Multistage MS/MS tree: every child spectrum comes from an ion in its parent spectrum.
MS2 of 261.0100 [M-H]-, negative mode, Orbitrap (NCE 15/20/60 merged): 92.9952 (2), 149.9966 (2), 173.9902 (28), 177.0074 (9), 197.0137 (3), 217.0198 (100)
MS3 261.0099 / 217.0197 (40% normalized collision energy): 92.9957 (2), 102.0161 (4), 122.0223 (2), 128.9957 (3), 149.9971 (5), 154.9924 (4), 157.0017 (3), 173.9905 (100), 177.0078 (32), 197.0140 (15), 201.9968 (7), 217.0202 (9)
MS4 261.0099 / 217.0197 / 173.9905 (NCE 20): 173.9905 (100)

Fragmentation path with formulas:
C7H3F6N2O2-, minus CO2 gives C6H3F6N2-, minus CH3N2 gives C5F6-
Top-ranked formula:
C7H4F6N2O2
Write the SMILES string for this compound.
Cn1nc(C(F)(F)F)c(C(=O)O)c1C(F)(F)F
